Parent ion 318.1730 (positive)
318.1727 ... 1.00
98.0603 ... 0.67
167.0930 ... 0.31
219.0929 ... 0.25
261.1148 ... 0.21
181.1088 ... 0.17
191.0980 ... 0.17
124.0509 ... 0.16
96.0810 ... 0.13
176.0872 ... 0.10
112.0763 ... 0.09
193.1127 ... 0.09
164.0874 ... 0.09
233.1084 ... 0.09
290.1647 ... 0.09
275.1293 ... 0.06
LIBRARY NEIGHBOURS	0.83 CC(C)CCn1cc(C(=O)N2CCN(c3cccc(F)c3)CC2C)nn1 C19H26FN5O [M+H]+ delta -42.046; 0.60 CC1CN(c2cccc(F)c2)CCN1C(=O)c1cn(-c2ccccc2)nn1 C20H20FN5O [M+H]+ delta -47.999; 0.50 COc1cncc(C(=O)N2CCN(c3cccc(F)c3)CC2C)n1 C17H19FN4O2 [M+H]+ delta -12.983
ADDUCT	[M+H]+
NEUTRAL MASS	317.1652
FORMULA	C16H20FN5O
SMILES	O=C(c1nnn(C)c1C)N1CCN(c2cccc(F)c2)CC1C
INSTRUMENT	Bruker timsTOF Pro 2
COLLISION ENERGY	20 eV
CCS	173.6
